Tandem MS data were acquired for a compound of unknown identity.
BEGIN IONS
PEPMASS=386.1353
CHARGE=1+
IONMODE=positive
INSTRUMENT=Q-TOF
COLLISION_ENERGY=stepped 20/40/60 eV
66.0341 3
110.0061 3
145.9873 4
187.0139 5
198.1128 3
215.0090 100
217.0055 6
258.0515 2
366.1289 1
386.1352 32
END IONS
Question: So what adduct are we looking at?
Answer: [M+H]+
Question: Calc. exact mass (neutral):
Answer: 385.1272
Question: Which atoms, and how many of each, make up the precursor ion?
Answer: C17H22F2N3O3S+
Question: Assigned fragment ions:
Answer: 215.0090 C8H5F2N2OS+; 66.0341 C4H4N+
Question: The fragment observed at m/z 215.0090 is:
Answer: C8H5F2N2OS+
Question: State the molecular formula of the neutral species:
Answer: C17H21F2N3O3S
Question: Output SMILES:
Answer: C1COCCC12COCCN(C(=O)c1cc3c(C(F)F)nn(C)c3s1)C2
